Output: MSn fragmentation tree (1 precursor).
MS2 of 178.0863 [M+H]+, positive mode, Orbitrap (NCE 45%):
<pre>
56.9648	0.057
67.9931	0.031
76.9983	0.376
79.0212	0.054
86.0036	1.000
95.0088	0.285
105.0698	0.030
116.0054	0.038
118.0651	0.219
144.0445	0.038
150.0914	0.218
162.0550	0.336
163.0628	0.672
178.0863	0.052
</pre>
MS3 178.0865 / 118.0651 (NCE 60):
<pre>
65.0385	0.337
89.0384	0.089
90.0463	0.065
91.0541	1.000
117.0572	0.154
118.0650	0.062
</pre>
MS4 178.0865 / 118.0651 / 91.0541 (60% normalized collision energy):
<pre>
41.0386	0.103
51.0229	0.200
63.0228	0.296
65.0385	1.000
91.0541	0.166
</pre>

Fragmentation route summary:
C10H12NO2+, minus C2H4O2 gives C8H8N+, minus CHN gives C7H7+
Neutral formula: C10H11NO2. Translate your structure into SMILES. CN1CCc2ccc(C(=O)O)cc21.
